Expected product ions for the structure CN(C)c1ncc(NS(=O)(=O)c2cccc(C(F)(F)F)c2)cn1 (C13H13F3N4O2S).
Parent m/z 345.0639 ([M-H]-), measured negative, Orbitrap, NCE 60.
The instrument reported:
* 122.060 (0.12)
* 137.083 (0.47)
* 145.027 (0.46)
* 161.022 (0.15)
* 184.038 (0.07)
* 208.989 (1.00)
* 265.071 (0.30)
* 266.079 (0.39)
* 279.087 (0.03)
* 281.103 (0.06)
* 329.034 (0.05)
* 345.065 (0.04)
